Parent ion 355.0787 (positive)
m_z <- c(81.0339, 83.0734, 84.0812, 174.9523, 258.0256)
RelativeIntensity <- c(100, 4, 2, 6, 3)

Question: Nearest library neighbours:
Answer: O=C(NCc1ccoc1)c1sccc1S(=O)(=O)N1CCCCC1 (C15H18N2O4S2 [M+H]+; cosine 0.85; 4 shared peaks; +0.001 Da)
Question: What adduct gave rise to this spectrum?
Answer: [M+H]+
Question: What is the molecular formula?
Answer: C15H18N2O4S2
Question: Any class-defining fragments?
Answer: 84.0812 = tetrahydropyridinium (piperidine type)
Question: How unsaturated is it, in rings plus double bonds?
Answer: 8
Question: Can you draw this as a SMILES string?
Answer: c1ccc(CNC(=O)c2sccc2S(=O)(=O)N2CCCCC2)o1
Question: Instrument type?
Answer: Bruker timsTOF Pro 2
Question: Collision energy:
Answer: 40 eV
Question: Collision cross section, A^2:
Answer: 176.7
